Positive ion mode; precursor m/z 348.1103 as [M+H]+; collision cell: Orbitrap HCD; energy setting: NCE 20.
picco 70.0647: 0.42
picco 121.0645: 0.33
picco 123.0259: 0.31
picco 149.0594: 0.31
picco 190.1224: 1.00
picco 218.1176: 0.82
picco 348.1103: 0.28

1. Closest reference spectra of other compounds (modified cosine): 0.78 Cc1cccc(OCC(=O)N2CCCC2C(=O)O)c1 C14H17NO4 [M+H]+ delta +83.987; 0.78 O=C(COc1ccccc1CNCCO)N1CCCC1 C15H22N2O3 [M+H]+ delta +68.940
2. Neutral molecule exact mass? 347.1037
3. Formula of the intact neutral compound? C17H18ClN3O3
4. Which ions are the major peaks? 218.1176 C13H16NO2+; 190.1224 C12H16NO+; 70.0647 C4H8N+
5. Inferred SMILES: Cc1ccccc1OCC(=O)N1CCC(Oc2ncc(Cl)cn2)C1
